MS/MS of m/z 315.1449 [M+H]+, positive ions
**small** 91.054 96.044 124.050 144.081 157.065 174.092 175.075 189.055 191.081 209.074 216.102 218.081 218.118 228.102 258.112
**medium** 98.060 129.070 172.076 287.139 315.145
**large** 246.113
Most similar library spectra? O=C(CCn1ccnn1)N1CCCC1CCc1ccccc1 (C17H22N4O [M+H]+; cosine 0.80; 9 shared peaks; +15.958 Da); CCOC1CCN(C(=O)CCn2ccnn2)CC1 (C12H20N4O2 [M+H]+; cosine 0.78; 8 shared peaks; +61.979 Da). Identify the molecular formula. C16H18N4O3. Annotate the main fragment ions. 246.113 C14H16NO3+, 172.076 C11H10NO+, 157.065 C11H9O+, 129.070 C10H9+, 98.060 C5H8NO+. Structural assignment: O=C(O)C1CN(C(=O)CCn2ccnn2)CC1c1ccccc1. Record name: rac-(3R,4S)-4-phenyl-1-[3-(1H-1,2,3-triazol-1-yl)propanoyl]pyrrolidine-3-carboxylic acid. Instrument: Orbitrap ID-X. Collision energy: NCE 20%.
